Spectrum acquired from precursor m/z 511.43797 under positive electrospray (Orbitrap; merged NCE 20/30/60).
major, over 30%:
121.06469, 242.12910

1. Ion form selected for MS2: [M]+
2. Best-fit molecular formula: C32H55N4O+
3. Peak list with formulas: 242.12910 C14H16N3O+, 121.06469 C8H9O+
4. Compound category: Benzenoids > Phenol ethers > Anisoles
5. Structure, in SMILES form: CCCCCCCCCCCCCCCC[N+](C)(C)CCN(Cc1ccc(OC)cc1)c1ncccn1
6. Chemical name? thonzonium
